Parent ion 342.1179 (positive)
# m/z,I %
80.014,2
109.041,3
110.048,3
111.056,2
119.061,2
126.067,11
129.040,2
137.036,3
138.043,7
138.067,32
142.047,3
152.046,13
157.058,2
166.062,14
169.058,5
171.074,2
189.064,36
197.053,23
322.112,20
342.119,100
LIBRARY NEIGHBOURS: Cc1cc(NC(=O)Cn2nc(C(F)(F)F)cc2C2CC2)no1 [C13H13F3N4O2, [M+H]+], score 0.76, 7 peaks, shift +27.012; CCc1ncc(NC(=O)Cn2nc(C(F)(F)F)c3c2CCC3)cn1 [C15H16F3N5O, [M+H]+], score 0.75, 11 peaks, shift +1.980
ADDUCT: [M+H]+
NEUTRAL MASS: 341.1100
FORMULA: C14H14F3N5O2
FRAGMENTS: 322.112 C14H14F2N5O2+, 189.064 C8H8F3N2+, 166.062 C7H8N3O2+, 152.046 C6H6N3O2+
GROUPS: amide; pyrazole; trifluoromethyl
SMILES: Cn1nc(NC(=O)Cn2nc(C(F)(F)F)c3c2CCC3)ccc1=O
INSTRUMENT: Bruker timsTOF Pro 2
COLLISION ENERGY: stepped 20/40/60 eV
CCS: 180.5
